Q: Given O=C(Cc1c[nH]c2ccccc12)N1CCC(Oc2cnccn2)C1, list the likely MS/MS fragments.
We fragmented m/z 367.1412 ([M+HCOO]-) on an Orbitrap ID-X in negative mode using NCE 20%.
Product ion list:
- large, > 30 %: 44.998 321.135 [C18H17N4O2-]
- medium, 5–30 %: 95.024
